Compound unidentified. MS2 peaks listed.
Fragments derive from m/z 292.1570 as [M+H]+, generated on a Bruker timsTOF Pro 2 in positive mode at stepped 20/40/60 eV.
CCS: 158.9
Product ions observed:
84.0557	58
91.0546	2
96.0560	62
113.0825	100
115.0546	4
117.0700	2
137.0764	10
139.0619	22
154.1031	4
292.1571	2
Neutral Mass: 291.1495
Precursor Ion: C14H19FN5O+
Fragments: 139.0619 C5H7N4O+, 137.0764 C9H10F+, 113.0825 C4H9N4+, 96.0560 C4H6N3+, 84.0557 C3H6N3+
Diagnostic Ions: 91.0546 = benzyl/tropylium
Formula: C14H18FN5O
Rdbe: 8
Groups: urea, benzene ring, aryl fluoride
Name: 1-[2-(4-fluoro-2-methylphenyl)ethyl]-3-[(1-methyl-1H-1,2,4-triazol-5-yl)methyl]urea
Smiles: Cc1cc(F)ccc1CCNC(=O)NCc1ncnn1C
